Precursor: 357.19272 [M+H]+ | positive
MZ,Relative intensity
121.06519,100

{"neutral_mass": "356.1848", "candidate_formulas": "C18H32Cl2F2 (+1.5 ppm), C19H24N4O3 (+1.7 ppm), C18H29ClN2O3 (-3.4 ppm), C13H25N8O2P (+4.6 ppm); 25 CHNOPSFCl formulas within 5 ppm", "formula": "C19H24N4O3", "fragments": "121.06519 C8H9O+", "rdbe": "10", "smiles": "COc1ccc(CNC(=O)N2CCCC(c3nc(C4CC4)no3)C2)cc1", "instrument": "Orbitrap ID-X", "collision_energy": "20% (normalized)"}
